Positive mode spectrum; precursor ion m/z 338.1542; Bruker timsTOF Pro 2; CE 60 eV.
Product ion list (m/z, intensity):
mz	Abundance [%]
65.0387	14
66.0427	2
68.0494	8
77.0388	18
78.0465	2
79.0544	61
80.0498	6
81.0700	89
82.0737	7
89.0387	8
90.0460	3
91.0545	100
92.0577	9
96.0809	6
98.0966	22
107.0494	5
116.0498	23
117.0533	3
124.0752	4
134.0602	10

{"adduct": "[M+H]+", "formula": "C16H23N3O3S", "name": "(1R,5S)-N-{[3-(ethylsulfamoyl)phenyl]methyl}-3-azabicyclo[3.2.0]heptane-3-carboxamide", "smiles": "CCNS(=O)(=O)c1cccc(CNC(=O)N2CC3CCC3C2)c1"}
